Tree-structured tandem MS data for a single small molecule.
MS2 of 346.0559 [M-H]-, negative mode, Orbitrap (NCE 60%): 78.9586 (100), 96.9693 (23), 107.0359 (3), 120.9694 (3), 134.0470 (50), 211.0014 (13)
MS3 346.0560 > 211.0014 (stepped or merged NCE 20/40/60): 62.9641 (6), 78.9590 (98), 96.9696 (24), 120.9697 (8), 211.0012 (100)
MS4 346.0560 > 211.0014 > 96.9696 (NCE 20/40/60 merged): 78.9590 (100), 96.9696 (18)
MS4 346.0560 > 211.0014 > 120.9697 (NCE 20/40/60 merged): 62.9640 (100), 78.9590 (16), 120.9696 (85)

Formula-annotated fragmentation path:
C10H13N5O7P- -(C5H5N5)-> C5H8O7P- -(C5H6O3)-> H2O4P-
C10H13N5O7P- -(C5H5N5)-> C5H8O7P- -(C3H6O3)-> C2H2O4P-
{"formula": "C10H14N5O7P", "class": "Nucleosides, nucleotides, and analogues > Ribonucleoside 3'-phosphates", "smiles": "Nc1ncnc2c1ncn2C1OC(CO)C(OP(=O)(O)O)C1O", "name": "3'-Adenylic acid"}
